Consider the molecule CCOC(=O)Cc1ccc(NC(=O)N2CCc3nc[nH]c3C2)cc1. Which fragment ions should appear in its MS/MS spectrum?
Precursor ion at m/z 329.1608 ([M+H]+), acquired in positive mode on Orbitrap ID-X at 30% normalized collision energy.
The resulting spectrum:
strong (>30%): 95.0603 [C5H7N2+] 124.0868 [C6H10N3+] 150.0660 [C7H8N3O+]
medium (5-30%): 107.0603 [C6H7N2+] 329.1603 [C17H21N4O3+]
weak (<5%): 83.0602 [C4H7N2+] 192.1017 223.1077 [C11H15N2O3+] 255.1238 [C14H15N4O+]
